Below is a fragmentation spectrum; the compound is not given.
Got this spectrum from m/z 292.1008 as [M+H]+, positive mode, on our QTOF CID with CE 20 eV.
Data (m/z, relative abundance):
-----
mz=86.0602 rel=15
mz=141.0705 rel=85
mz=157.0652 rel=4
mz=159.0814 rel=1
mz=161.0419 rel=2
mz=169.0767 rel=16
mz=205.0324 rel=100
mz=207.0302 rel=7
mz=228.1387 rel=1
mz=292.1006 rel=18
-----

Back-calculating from [M+H]+, 292.1008 - 1.0073 yields a neutral mass of 291.0935 Da.
Of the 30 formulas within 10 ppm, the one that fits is C15H17NO3S (+2.1 ppm, RDBE 8).
Proposed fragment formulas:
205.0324 C11H9O2S+, loss of morpholine (C4H9NO)
141.0705 C11H9+, loss of C4H9NO3S
86.0602 C4H8NO+, loss of C11H10O2S
Product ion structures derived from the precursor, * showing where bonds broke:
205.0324 *S(=O)(=O)c1ccc2cc(C)ccc2c1
141.0705 *c1ccc2cc(C)ccc2c1
86.0602 *N1CCOCC1
The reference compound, Cc1ccc2cc(S(=O)(=O)N3CCOCC3)ccc2c1, has the formula C15H17NO3S.
